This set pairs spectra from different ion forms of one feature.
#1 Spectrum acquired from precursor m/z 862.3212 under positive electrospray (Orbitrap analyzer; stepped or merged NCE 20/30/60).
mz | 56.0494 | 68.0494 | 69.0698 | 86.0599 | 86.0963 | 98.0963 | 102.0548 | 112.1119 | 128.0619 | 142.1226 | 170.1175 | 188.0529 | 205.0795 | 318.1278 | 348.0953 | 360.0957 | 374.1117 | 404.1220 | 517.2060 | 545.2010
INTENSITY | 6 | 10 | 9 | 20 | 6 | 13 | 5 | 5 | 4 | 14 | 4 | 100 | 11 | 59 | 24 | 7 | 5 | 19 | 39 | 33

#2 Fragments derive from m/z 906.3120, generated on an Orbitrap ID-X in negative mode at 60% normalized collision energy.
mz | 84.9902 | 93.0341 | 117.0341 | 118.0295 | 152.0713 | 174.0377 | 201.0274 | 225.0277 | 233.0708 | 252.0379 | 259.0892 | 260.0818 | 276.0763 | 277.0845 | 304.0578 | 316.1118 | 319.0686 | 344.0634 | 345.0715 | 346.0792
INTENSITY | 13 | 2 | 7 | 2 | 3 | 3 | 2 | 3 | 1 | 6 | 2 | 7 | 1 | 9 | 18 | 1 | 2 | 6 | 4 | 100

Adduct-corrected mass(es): 861.3139 from 862.3212 as [M+H]+, 861.3138 from 906.3120 as [M+HCOO]-.
Formula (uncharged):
C43H46F3N7O7S
Label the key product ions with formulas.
from the [M+HCOO]- precursor, 84.9902 CF3O-
What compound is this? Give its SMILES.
Cc1ncsc1-c1ccc(CNC(=O)C2CC(O)CN2C(=O)C(NC(=O)COCCOc2ccc(-c3cc(Nc4ccc(OC(F)(F)F)cc4)ncn3)cc2)C(C)(C)C)cc1
